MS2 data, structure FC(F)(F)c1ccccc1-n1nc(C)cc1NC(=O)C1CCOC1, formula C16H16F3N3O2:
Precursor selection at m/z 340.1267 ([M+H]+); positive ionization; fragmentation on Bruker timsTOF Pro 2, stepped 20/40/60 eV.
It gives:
137.0521(9)
202.0784(15)
222.0850(68)
234.0847(17)
242.0910(14)
248.0641(11)
320.1216(15)
340.1277(100)
